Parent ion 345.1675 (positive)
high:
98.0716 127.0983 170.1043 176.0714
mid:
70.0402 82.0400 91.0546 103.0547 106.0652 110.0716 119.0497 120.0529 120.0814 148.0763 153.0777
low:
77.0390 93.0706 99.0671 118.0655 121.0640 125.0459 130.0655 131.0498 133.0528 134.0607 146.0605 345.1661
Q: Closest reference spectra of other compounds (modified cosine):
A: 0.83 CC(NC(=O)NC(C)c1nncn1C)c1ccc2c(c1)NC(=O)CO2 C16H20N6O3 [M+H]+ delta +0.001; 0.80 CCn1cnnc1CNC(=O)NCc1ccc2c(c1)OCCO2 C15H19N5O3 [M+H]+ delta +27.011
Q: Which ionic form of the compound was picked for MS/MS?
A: [M+H]+
Q: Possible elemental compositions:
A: C16H20N6O3 (+1.6 ppm), C12H25FN2O8 (+2.1 ppm), C13H24ClF3N4O (+3.3 ppm), C10H22F2N6O5 (-5.1 ppm), C16H22F6O (+8.0 ppm); 58 CHNOPSFCl formulas within 10 ppm
Q: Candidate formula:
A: C16H20N6O3
Q: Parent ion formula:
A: C16H21N6O3+
Q: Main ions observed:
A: 176.0714 C10H10NO2+, 170.1043 C6H12N5O+, 153.0777 C6H9N4O+, 148.0763 C9H10NO+, 127.0983 C5H11N4+, 110.0716 C5H8N3+, 98.0716 C4H8N3+, 91.0546 C7H7+
Q: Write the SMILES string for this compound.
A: CCn1cnnc1CNC(=O)NC(C)c1ccc2c(c1)NC(=O)CO2
Q: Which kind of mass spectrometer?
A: Bruker timsTOF Pro 2
Q: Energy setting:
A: 20/40/60 eV combined
Q: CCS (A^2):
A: 182.7
